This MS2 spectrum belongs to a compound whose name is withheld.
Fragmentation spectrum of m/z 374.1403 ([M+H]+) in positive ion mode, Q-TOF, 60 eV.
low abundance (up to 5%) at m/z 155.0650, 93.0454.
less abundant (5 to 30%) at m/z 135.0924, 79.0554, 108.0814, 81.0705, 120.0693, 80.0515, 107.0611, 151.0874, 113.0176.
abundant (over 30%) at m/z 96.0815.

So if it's [M+H]+, the molecule itself is 374.1403 - 1.0073 = 373.1330 Da.
Taking C16H19N7O2S from the 93 candidates at 10 ppm (+2.5 ppm error, RDBE 11).
Main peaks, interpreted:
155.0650 C7H11N2S+, loss of C9H9N5O2
135.0924 C8H11N2+, loss of C8H9N5O2S
120.0693 C7H8N2+, loss of C9H12N5O2S
113.0176 C4H5N2S+, loss of C12H15N5O2
107.0611 C6H7N2+, loss of C10H13N5O2S
93.0454 C5H5N2+, loss of C11H15N5O2S
Annotated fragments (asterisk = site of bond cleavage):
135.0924 *c1cn2c(n1)CCCC2C
120.0693 *c1cn2c(n1)CCCC2*
It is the C16H19N7O2S compound drawn as CC1CCCc2nc(S(=O)(=O)Nc3ncn(Cc4ccncc4)n3)cn21.
